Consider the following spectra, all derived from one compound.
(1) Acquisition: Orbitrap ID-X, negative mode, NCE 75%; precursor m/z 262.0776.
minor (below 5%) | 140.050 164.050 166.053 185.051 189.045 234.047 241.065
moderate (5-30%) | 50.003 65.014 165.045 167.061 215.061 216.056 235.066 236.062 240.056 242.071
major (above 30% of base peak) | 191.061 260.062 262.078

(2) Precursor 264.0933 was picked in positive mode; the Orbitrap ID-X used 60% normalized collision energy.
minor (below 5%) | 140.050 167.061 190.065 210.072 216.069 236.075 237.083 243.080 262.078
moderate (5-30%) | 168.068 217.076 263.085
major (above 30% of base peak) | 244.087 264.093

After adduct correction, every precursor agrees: 263.0849 from 262.0776 as [M-H]-, 263.0860 from 264.0933 as [M+H]+.
Question: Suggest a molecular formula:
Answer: C16H10FN3
Question: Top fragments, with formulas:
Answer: from the [M-H]- precursor, 242.071 C16H8N3-; 167.061 C11H7N2-; 165.045 C11H5N2-
Question: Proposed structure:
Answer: Fc1ccc(-c2ccc3c(c2)[nH]c2ccncc23)cn1
